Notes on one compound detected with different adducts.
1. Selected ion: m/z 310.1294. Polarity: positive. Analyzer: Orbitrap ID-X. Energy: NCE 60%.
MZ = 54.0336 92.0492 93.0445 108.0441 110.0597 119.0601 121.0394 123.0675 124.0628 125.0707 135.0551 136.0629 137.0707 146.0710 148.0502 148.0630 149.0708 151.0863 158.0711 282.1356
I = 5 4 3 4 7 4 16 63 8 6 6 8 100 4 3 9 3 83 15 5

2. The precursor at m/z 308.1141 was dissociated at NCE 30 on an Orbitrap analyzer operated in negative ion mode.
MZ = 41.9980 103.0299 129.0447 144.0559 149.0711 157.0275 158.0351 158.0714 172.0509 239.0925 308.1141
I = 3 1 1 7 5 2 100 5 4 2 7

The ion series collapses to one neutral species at 309.1221 from 310.1294 as [M+H]+, 309.1214 from 308.1141 as [M-H]-.
Question: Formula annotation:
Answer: C16H15N5O2
Question: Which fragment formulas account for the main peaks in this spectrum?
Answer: from the [M+H]+ precursor, 158.0711 C9H8N3+, 151.0863 C8H11N2O+, 148.0630 C8H8N2O+, 137.0707 C7H9N2O+, 121.0394 C6H5N2O+
Question: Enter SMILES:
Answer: COc1cc(N2CCN(c3ccc(C#N)cn3)CC2=O)ccn1
Question: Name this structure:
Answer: 6-[4-(2-Methoxypyridin-4-yl)-3-oxopiperazin-1-yl]pyridine-3-carbonitrile
